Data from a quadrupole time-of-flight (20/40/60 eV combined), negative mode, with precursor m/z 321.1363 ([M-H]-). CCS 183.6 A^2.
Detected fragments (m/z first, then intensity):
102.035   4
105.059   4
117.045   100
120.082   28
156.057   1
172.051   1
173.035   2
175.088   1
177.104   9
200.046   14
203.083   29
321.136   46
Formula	C18H18N4O2
Groups	amide, benzene ring, pyridine, pyrazole
Smiles	CCc1cccc(NC(=O)CNC(=O)c2cnn3ccccc23)c1
Name	N-(3-ethylphenyl)-2-({pyrazolo[1,5-a]pyridin-3-yl}formamido)acetamide
